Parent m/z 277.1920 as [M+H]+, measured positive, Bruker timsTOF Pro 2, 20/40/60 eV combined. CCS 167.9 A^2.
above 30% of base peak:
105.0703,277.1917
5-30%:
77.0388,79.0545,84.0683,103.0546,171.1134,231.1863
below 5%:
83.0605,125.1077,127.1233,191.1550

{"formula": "C16H24N2O2", "groups": "carboxylic acid; tertiary amine; benzene ring; piperazine", "smiles": "CCC(C(=O)O)N1CCN(Cc2cccc(C)c2)CC1"}
